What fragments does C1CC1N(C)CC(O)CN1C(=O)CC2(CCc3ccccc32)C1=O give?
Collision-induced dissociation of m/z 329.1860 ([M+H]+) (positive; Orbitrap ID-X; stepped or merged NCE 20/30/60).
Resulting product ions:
+++ (30-100%) | 70.0647, 329.1860, 129.0696, 110.0960, 258.1125
++ (5-30%) | 230.1175, 157.0645, 132.0804
